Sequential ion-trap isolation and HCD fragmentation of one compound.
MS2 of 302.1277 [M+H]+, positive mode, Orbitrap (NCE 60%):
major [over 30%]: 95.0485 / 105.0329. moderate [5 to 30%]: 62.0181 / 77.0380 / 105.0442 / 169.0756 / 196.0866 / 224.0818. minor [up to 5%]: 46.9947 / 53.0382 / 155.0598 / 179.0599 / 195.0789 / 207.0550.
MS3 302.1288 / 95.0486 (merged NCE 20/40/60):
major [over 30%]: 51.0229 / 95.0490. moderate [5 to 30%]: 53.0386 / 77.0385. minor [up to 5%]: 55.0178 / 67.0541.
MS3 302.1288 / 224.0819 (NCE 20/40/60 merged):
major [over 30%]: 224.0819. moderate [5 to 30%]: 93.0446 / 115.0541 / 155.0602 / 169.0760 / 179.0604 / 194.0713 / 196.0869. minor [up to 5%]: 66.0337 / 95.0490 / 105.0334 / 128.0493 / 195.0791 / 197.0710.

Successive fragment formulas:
C19H16N3O+, minus C6H6 gives C13H10N3O+
{"formula": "C19H15N3O", "smiles": "Cc1c(C#N)c(N)c(C(=O)c2ccccc2)n1-c1ccccc1", "name": "4-amino-5-benzoyl-2-methyl-1-phenyl-1H-pyrrole-3-carbonitrile"}
